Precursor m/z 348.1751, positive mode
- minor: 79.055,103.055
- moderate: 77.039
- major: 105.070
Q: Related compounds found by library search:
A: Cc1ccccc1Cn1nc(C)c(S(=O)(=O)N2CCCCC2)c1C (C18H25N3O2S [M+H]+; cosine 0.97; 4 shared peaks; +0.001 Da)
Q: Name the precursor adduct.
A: [M+H]+
Q: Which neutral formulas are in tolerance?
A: C13H28F3N3S2 (+0.4 ppm), C18H25N3O2S (+3.1 ppm), C16H27FNO4P (+4.8 ppm), C9H24F2N7O3P (+9.2 ppm); 48 CHNOPSFCl formulas within 10 ppm
Q: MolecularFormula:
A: C18H25N3O2S
Q: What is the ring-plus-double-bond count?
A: 8
Q: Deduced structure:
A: CCN(C1CC1)S(=O)(=O)c1c(C)nn(Cc2ccccc2C)c1C
Q: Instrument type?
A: Bruker timsTOF Pro 2
Q: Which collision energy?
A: 40 eV
Q: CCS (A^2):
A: 180.4
